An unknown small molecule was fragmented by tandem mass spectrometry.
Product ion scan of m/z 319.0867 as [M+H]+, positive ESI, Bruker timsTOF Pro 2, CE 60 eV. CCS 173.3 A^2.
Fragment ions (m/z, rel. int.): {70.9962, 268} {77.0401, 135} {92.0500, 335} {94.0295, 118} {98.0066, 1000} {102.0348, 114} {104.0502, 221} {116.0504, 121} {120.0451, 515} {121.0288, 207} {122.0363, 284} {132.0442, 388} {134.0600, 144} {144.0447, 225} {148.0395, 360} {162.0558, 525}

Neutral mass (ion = [M+H]+): 319.0867 - 1.0073 = 318.0794 Da.
76 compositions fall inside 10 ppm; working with C14H14N4O3S (+2.4 ppm; RDBE 10).
Interpretation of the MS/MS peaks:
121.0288 C7H5O2+, loss of C7H10N4OS
98.0066 C4H4NS+, loss of C10H11N3O3
77.0401 C6H5+, loss of C8H10N4O3S; phenyl
Result: 5-(2,3-dimethoxyphenyl)-N-[(1,3-thiazol-4-yl)methyl]-1,3,4-oxadiazol-2-amine | C14H14N4O3S | n1nc(-c2cccc(OC)c2OC)oc1NCc1cscn1
